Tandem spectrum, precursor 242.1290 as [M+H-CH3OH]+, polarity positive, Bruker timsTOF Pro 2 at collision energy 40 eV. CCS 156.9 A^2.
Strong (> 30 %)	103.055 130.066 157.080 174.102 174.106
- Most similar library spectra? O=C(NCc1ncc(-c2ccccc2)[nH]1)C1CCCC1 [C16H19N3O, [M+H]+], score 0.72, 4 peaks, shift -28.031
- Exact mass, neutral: 273.1477
- Possible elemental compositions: C15H19N3O2 (+0.8 ppm), C12H23ClF3N (+3.0 ppm), C8H16FN9O (+6.4 ppm); 13 CHNOPSFCl formulas within 10 ppm
- Which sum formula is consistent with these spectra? C15H19N3O2
- Assign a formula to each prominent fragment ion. 174.102 C10H12N3+; 130.066 C9H8N+; 103.055 C8H7+
- SMILES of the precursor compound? COc1c(C)ccc(NCc2noc(C3CC3)n2)c1C
